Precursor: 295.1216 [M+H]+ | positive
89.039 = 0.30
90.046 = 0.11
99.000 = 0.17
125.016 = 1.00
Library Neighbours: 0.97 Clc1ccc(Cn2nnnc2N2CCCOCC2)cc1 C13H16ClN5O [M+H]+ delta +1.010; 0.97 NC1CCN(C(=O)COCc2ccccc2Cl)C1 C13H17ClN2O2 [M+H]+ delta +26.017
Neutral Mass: 294.1135
Formula: C15H19ClN2O2
Precursor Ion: C15H20ClN2O2+
Fragments: 125.016 C7H6Cl+; 90.046 C7H6+; 89.039 C7H5+
Smiles: Cc1cc(C)n(CC(O)COCc2ccc(Cl)cc2)n1
Instrument: Bruker timsTOF Pro 2
Collision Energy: 60 eV
Ccs: 166.5
